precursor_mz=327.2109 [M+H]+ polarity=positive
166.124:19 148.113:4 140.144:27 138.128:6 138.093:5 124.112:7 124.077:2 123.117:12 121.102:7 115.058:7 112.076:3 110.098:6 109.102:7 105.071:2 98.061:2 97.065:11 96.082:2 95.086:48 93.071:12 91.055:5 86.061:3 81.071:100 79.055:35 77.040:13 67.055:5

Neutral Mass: 326.2028
Formula: C17H30N2O2S
Fragments: 166.124 C10H16NO+; 140.144 C9H18N+; 95.086 C7H11+; 81.071 C6H9+; 79.055 C6H7+
Smiles: CSC1(CNC(=O)N2CCC3(CCCC3)CC2)CCOCC1
Instrument: Bruker timsTOF Pro 2
Collision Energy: 60 eV
Ccs: 183.6
